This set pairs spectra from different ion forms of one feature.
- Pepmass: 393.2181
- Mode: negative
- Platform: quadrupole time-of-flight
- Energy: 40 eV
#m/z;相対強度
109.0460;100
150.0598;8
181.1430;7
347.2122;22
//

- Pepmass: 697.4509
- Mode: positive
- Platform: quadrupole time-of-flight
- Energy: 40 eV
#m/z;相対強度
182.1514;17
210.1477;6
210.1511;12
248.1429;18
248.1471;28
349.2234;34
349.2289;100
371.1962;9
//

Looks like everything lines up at 348.2199 from 393.2181 as [M+HCOO]-, 348.2218 from 697.4509 as [2M+H]+ neutral.
1. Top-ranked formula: C20H29FN2O2
2. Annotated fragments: from the [M+HCOO]- precursor, 347.2122 C20H28FN2O2-; 109.0460 C7H6F-
3. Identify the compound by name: 4-(2,2-dimethylpropanamido)-N-[2-(3-fluorophenyl)ethyl]cyclohexane-1-carboxamide
4. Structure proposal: CC(C)(C)C(=O)NC1CCC(C(=O)NCCc2cccc(F)c2)CC1
